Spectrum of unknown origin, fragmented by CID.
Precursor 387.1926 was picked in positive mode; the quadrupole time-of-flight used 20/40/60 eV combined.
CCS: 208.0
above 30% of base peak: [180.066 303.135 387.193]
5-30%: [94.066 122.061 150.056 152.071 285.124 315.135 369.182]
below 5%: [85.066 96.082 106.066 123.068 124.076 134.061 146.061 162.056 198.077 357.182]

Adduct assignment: [M+H]+
What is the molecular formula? C21H26N2O5
Enter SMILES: Cc1cc(NC(=O)c2coc(C3CCOCC3)n2)ccc1OC1CCOCC1
